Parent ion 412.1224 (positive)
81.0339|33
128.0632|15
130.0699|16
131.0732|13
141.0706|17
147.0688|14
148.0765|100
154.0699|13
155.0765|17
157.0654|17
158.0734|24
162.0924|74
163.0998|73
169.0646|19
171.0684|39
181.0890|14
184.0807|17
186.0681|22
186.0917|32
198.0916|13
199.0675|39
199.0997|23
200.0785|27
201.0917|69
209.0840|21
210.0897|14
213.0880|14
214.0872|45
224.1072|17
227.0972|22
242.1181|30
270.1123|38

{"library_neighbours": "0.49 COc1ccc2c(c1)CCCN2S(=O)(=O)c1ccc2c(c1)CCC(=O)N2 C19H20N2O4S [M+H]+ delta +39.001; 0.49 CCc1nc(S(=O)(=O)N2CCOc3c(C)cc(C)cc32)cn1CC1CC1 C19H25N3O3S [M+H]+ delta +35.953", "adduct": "[M+H]+", "formula": "C22H21NO5S", "groups": "amide; sulfone; methoxy; benzene ring; furan", "smiles": "COc1ccc2c(c1)CCCN2C(=O)c1ccc(CS(=O)(=O)c2ccccc2)o1", "instrument": "Bruker timsTOF Pro 2", "collision_energy": "60 eV", "ccs": "199.7"}
